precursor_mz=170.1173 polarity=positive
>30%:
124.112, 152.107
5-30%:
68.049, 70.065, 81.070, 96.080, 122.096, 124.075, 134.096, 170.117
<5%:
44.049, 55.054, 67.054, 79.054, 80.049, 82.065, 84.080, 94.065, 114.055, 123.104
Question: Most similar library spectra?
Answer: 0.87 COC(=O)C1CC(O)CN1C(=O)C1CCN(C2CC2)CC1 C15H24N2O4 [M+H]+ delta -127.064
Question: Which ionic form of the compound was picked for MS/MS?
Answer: [M+H]+
Question: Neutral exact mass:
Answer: 169.1103
Question: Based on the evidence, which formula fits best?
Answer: C9H15NO2
Question: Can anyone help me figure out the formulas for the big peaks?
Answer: 152.107 C9H14NO+; 134.096 C9H12N+; 124.112 C8H14N+; 124.075 C7H10NO+; 122.096 C8H12N+; 96.080 C6H10N+; 81.070 C6H9+; 68.049 C4H6N+
Question: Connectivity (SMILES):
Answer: O=C(O)C1CC2CCCCN2C1
Question: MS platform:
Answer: Orbitrap ID-X
Question: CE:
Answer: 45% (normalized)
